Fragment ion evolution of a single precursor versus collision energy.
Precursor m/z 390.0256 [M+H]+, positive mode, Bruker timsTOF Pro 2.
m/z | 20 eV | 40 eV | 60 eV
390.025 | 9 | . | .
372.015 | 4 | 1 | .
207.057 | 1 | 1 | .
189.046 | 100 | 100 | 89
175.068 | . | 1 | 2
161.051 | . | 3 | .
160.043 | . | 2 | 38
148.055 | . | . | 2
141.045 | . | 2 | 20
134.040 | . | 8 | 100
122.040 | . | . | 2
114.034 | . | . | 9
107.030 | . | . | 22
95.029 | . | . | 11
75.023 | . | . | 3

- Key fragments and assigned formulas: 189.046 C10H6FN2O+; 160.043 C9H5FN2+; 141.045 C9H5N2+; 95.029 C6H4F+
- Formula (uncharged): C17H13BrFN3O2
- Molecular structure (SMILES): COc1ccc(Br)cc1NC(=O)c1ccn(-c2ccc(F)cc2)n1
